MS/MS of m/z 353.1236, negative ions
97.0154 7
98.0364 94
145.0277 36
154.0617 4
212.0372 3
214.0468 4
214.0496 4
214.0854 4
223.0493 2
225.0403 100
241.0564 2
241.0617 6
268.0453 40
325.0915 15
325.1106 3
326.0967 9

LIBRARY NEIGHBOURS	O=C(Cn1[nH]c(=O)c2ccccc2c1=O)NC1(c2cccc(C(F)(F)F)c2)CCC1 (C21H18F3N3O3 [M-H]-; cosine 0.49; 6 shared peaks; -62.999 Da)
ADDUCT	[M-H]-
FORMULA	C16H17F3N4O2
SMILES	c1c(C(F)(F)F)cccc1C1(NC(=O)Cn2ncn(C)c2=O)CCC1
INSTRUMENT	Bruker timsTOF Pro 2
COLLISION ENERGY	40 eV
CCS	178.7
